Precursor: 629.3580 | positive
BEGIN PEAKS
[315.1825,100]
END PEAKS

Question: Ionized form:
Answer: [2M+H]+
Question: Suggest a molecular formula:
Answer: C17H22N4O2
Question: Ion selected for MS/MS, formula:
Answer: C34H45N8O4+
Question: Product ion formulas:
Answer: 315.1825 C17H23N4O2+
Question: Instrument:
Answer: Bruker timsTOF Pro 2
Question: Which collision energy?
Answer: 20 eV
Question: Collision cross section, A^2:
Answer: 256.4
